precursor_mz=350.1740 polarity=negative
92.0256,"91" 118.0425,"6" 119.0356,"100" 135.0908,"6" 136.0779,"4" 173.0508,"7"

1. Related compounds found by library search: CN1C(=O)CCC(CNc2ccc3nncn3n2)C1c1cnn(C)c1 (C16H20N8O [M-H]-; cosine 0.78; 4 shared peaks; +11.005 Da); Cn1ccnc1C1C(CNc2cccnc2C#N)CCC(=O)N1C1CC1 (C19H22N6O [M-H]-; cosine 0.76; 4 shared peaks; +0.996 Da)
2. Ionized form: [M-H]-
3. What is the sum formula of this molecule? C18H21N7O
4. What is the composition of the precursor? C18H20N7O-
5. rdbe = 12
6. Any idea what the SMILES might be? Cn1ccnc1C1C(CNc2nccc(C#N)n2)CCC(=O)N1C1CC1
7. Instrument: Bruker timsTOF Pro 2
8. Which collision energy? 60 eV
9. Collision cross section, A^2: 185.2
